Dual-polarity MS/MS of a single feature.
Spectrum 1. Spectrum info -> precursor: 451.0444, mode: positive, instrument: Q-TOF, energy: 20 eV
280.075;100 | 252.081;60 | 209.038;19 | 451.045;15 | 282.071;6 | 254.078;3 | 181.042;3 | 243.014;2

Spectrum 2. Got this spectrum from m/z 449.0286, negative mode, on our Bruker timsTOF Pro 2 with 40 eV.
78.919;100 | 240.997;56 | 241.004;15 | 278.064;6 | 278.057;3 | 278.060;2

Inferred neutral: 450.0371 from 451.0444 as [M+H]+; 450.0359 from 449.0286 as [M-H]-
Formula: C18H19BrN4O3S
Fragments: from the [M+H]+ precursor, 280.075 C12H14N3O3S+; 252.081 C11H14N3O2S+; 209.038 C9H9N2O2S+
Smiles: CN(CC(=O)Nc1ccccc1Br)C(=O)Cc1csc(N2CCCC2=O)n1
